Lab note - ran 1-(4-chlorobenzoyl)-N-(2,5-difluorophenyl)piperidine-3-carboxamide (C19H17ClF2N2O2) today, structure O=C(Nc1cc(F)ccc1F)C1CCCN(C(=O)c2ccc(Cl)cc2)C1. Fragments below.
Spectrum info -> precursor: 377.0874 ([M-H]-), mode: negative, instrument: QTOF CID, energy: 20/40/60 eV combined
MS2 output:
peak 377.089 / 100 = C19H16ClF2N2O2- | peak 128.032 / 38 = C6H4F2N- | peak 357.083 / 38 = C19H15ClFN2O2- | peak 180.023 / 14 | peak 111.001 / 9 | peak 136.021 / 7 = C7H3FNO- | peak 154.007 / 7 = C7H5ClNO- | peak 190.066 / 5 | peak 108.026 / 5 = C6H3FN- | peak 177.048 / 4 | peak 248.048 / 4 = C13H11ClNO2- | peak 88.019 / 3 = C6H2N-
